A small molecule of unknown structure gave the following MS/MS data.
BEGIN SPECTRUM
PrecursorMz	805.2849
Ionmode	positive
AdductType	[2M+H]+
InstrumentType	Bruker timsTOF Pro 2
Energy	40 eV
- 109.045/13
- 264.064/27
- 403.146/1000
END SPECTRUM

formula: C24H19FN2O3
name: 3-[(1,3-dioxo-2,3-dihydro-1H-isoindol-2-yl)methyl]-N-[(2-fluorophenyl)methyl]-N-methylbenzamide
smiles: CN(Cc1ccccc1F)C(=O)c1cccc(CN2C(=O)c3ccccc3C2=O)c1
